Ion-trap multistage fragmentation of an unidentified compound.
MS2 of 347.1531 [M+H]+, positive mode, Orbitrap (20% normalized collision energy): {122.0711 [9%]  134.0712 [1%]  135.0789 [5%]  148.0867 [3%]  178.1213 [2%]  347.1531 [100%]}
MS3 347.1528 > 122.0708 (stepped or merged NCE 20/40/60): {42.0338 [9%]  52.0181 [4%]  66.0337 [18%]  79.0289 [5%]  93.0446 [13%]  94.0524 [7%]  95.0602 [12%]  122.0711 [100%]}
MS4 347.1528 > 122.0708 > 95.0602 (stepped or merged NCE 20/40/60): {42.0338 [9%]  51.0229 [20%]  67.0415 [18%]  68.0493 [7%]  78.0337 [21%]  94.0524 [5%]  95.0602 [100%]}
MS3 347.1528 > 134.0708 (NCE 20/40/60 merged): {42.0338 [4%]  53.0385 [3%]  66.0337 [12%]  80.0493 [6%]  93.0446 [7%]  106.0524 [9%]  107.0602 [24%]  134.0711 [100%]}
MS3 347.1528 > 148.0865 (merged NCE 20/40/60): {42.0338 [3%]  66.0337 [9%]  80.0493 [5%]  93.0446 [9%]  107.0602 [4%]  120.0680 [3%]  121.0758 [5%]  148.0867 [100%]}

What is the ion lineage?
C17H23N4O2S+ -(C11H15NO2S)-> C6H8N3+ -(CHN)-> C5H7N2+
C17H23N4O2S+ -(C10H15NO2S)-> C7H8N3+
C17H23N4O2S+ -(C9H13NO2S)-> C8H10N3+
{"formula": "C17H22N4O2S", "name": "N-methyl-N-[1-(6-methylpyridazin-3-yl)azetidin-3-yl]-2-phenylethane-1-sulfonamide", "smiles": "C1C(N(C)S(=O)(=O)CCc2ccccc2)CN1c1ccc(C)nn1"}
